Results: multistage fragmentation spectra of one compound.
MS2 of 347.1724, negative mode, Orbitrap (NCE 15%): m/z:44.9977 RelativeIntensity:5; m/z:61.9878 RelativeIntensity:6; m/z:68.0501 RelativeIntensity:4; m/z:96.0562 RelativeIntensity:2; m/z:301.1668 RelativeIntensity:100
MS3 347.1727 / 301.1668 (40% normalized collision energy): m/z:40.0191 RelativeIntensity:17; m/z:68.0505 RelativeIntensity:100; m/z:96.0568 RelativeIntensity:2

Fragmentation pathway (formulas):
C17H23N4O4-, minus CH2O2 gives C16H21N4O2-
Q: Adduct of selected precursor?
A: [M+HCOO]-
Q: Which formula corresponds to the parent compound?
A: C16H22N4O2
Q: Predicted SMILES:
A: CCn1nncc1C(=O)NC(C)c1ccc(OC(C)C)cc1
